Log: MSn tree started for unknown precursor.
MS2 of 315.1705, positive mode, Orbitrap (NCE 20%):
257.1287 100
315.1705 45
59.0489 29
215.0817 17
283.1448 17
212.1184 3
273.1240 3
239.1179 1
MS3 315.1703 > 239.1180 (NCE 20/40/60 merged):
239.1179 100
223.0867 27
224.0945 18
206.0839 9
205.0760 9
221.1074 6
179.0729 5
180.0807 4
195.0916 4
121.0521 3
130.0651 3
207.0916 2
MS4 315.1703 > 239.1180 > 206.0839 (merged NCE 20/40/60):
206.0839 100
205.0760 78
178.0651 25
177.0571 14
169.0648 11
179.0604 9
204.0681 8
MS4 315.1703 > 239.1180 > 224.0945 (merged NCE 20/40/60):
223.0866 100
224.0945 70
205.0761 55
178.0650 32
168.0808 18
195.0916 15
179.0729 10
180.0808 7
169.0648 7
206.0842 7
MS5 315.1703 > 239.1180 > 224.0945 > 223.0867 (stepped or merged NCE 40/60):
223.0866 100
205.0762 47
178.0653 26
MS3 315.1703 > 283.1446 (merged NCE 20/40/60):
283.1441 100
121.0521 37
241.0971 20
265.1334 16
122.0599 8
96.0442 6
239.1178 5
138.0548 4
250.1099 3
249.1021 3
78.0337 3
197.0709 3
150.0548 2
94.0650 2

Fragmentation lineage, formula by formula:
C18H23N2O3+ -(C3H8O2)-> C15H15N2O+ -(CH5O)-> C14H10N2+
C18H23N2O3+ -(C3H8O2)-> C15H15N2O+ -(CH3)-> C14H12N2O+ -(H)-> C14H11N2O+
C18H23N2O3+ -(CH4O)-> C17H19N2O2+
Adduct: [M+H]+
Formula: C18H22N2O3
Smiles: COCCOc1cc(C(=O)Nc2ccccc2C(C)C)ccn1
